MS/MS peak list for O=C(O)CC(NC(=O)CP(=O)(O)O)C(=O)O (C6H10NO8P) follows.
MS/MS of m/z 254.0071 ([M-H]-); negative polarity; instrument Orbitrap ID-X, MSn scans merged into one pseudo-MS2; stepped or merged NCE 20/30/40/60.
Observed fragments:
# m/z (Th)	I(rel)
71.0136	4
76.9796	3
78.9588	100
88.0402	32
94.9902	12
95.9854	9
96.9693	10
115.0036	10
120.9693	8
132.0299	27
137.9959	46
138.9799	19
235.9959	11
254.0064	16
